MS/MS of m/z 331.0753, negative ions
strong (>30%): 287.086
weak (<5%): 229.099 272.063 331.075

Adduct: [M-H]-
Formula: C16H16N2O4S
Neutral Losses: CO2 (carbon dioxide) to 287.086
Groups: carboxylic acid, amide, benzene ring, thiazole
Smiles: O=C(O)c1csc(-c2cccc(CNC(=O)C3CCCO3)c2)n1
Instrument: Bruker timsTOF Pro 2
Collision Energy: 20 eV
Ccs: 185.8
